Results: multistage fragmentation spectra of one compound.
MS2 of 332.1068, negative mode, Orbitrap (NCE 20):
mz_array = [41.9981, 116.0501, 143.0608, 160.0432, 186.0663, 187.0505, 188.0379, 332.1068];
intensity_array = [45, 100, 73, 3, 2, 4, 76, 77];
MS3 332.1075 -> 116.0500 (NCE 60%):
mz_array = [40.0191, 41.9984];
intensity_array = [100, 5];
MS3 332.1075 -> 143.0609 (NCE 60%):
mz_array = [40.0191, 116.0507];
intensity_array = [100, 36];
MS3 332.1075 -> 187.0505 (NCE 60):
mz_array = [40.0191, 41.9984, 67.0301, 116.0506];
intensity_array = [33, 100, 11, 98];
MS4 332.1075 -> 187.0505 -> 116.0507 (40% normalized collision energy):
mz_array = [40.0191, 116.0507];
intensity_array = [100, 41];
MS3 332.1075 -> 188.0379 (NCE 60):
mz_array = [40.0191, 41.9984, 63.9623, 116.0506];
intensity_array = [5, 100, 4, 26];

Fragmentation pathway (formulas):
C16H18N3O3S- -(C7H11NO3S)-> C9H7N2-
C16H18N3O3S- -(C9H8N2)-> C7H10NO3S-
adduct: [M-H]-
formula: C16H19N3O3S
smiles: C1CCC(CNC(=O)c2ccnn2-c2ccccc2)CS1(=O)=O
